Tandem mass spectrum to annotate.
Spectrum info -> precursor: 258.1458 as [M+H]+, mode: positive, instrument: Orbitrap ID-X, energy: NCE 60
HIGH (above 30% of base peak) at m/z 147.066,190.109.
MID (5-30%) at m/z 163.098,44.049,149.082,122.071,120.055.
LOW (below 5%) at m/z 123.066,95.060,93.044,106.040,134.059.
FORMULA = C12H15N7
SMILES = Cc1nc(NCCn2cccn2)c2cnn(C)c2n1
